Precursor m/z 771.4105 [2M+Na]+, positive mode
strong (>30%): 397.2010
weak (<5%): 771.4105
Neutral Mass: 374.2107
Formula: C23H26N4O
Fragments: 397.2010 C23H26N4NaO+
Instrument: Bruker timsTOF Pro 2
Collision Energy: 20/40/60 eV combined
Ccs: 291.2
